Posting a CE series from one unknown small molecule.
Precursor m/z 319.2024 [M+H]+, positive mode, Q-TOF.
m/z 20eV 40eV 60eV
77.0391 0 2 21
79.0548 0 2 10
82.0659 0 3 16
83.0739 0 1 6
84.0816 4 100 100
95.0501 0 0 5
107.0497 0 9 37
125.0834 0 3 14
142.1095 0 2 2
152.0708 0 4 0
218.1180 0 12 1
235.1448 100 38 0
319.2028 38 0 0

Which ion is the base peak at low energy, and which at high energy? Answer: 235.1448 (C13H19N2O2+) and 84.0816 (C5H10N+), respectively.
1. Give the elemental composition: C18H26N2O3
2. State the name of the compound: N-[1-(3-methylbutanoyl)piperidin-4-yl]-2-phenoxyacetamide
3. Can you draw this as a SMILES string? CC(C)CC(=O)N1CCC(NC(=O)COc2ccccc2)CC1
